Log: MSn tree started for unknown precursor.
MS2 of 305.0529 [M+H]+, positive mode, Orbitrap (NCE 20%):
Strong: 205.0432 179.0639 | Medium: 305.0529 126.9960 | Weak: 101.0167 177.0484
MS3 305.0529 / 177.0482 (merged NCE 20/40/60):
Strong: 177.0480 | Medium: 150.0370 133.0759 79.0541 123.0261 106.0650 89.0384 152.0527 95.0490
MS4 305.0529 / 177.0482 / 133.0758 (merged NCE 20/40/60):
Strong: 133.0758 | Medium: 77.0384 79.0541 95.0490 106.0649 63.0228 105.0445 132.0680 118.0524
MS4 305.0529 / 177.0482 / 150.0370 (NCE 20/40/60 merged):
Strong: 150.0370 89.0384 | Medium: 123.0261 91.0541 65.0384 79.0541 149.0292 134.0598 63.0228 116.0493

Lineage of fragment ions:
C13H13N4OS2+, minus C4H4N2OS gives C9H9N2S+, minus CS gives C8H9N2+
C13H13N4OS2+, minus C4H4N2OS gives C9H9N2S+, minus CHN gives C8H8NS+
1. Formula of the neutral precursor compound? C13H12N4OS2
2. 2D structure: Cc1cc(C)c2c(N)c(C(=O)Nc3nccs3)sc2n1
